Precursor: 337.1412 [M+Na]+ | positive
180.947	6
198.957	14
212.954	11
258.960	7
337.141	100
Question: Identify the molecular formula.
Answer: C19H22O4
Question: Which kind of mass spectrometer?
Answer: Orbitrap ID-X
Question: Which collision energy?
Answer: NCE 20
